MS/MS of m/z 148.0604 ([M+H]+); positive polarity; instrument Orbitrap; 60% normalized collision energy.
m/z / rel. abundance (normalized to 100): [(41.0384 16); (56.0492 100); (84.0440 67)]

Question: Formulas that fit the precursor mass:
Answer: C5H9NO4 (-0.2 ppm)
Question: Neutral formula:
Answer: C5H9NO4
Question: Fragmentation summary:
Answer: 84.0440 C4H6NO+, 56.0492 C3H6N+, 41.0384 C3H5+
Question: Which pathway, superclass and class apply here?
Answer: Amino acids and Peptides; Small peptides
Question: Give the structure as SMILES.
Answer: NC(CCC(=O)O)C(=O)O
Question: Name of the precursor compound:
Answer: L-glutamic acid
